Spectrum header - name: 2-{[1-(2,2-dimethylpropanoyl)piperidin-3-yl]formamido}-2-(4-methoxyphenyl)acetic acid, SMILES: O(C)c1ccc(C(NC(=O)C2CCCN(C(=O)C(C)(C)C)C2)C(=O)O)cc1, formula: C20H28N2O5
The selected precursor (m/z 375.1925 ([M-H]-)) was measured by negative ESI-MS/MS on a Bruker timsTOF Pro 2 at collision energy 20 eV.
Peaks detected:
# abundant, > 30 %
331.2034 / 218.1191
# less abundant, 5–30 %
230.1191
# low abundance, ≤ 5 %
100.0773
Ion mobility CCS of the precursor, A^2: 202.2
